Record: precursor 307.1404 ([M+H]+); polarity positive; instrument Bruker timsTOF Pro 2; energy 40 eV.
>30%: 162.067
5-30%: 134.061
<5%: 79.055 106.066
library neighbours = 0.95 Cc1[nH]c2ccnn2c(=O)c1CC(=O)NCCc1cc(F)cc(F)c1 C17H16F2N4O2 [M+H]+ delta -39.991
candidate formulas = C14H18N4O4 (+1.0 ppm), C7H15F5N8 (-2.8 ppm), C8H20F2N4O6 (-6.4 ppm), C14H18F4N2O (-7.8 ppm); 29 CHNOPSFCl formulas within 10 ppm
formula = C14H18N4O4
groups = carboxylic acid; amide; pyrazole; pyrimidine
smiles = c1(=O)c(CC(=O)NC(C(=O)O)C(C)C)c(C)[nH]c2ccnn12
